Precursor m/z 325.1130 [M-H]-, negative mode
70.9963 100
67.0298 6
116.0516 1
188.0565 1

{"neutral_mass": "326.1201", "candidate_formulas": "C17H18N4OS (+0.4 ppm), C9H19F5N4OS (+0.9 ppm), C12H18F4N4S (+4.4 ppm), C11H23ClN4O3S (+7.2 ppm), C14H22N4OS2 (-9.9 ppm); 52 CHNOPSFCl formulas within 10 ppm", "formula": "C17H18N4OS", "precursor_ion": "C17H17N4OS-", "fragments": "67.0298 C3H3N2-", "smiles": "Cc1nc(Cc2ccccc2)sc1C(=O)NCCn1ccnc1", "instrument": "Bruker timsTOF Pro 2", "collision_energy": "40 eV", "ccs": "187.7"}
